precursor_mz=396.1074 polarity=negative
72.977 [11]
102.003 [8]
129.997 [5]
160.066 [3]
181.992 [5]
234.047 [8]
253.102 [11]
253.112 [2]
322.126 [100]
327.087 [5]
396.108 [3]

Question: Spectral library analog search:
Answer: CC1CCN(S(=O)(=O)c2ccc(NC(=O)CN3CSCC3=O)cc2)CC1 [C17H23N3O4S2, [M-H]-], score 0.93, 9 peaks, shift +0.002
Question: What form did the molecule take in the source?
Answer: [M-H]-
Question: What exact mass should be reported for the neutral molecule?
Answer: 397.1130
Question: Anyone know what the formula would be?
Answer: C17H23N3O4S2
Question: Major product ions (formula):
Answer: 322.126 C15H20N3O3S-, 253.102 C12H17N2O2S-, 72.977 C2HOS-
Question: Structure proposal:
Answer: O=C(CN1CSCC1=O)Nc1ccc(S(=O)(=O)N2CCCCCC2)cc1
Question: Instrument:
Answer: Bruker timsTOF Pro 2
Question: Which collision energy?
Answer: 40 eV
Question: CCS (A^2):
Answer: 200.6
